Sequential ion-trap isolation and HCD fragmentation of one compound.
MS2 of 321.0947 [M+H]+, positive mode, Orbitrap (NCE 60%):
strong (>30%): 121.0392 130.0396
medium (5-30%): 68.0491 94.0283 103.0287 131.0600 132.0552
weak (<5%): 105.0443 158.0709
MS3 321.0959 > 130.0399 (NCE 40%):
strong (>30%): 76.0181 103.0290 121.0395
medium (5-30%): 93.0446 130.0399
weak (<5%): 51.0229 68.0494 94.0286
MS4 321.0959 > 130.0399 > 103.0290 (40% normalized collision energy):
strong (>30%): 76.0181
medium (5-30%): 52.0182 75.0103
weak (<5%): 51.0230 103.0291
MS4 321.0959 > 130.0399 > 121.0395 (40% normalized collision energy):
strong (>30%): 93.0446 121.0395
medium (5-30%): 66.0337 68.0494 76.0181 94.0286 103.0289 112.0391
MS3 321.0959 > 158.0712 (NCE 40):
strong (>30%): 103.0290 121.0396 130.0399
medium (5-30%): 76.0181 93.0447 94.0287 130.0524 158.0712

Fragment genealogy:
C15H12F3N4O+ -(C8H8F3NO)-> C7H4N3+ -(CHN)-> C6H3N2+
C15H12F3N4O+ -(C6H4F3NO)-> C9H8N3+
Elemental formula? C15H11F3N4O. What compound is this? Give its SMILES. N#Cc1ncccc1N1CC(Oc2ccnc(C(F)(F)F)c2)C1.
